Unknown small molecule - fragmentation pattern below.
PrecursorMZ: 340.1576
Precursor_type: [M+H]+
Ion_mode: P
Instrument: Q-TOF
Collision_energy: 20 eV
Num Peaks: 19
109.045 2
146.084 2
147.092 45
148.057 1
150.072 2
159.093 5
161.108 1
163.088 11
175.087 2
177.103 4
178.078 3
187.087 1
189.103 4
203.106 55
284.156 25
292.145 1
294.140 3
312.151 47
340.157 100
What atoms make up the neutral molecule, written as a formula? C18H18FN5O. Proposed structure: Cc1cc(C)c(NC(=O)c2cn(Cc3cccc(F)c3)nn2)c(C)n1.
